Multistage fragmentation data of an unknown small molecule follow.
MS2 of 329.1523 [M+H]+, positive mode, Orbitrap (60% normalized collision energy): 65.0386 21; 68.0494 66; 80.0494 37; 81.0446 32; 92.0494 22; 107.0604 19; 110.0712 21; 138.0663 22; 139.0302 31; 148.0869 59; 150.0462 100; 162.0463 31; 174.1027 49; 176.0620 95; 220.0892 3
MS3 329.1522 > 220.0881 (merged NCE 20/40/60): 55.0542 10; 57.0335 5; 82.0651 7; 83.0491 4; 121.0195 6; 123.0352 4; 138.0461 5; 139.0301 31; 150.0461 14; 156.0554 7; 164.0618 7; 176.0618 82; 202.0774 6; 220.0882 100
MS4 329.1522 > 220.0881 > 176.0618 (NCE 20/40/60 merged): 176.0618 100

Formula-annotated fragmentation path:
C16H18FN6O+ -(C5H7N3)-> C11H11FN3O+ -(C2H4O)-> C9H7FN3+
Question: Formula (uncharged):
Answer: C16H17FN6O
Question: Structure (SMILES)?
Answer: C1(c2n[nH]c(C3CCC(CNc4ncc(C#N)cc4F)O3)n2)CC1
